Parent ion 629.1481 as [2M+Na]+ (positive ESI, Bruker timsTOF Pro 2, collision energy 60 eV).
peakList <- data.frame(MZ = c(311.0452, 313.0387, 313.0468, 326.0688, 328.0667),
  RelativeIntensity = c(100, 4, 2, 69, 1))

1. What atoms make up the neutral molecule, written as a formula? C13H13N5O2S
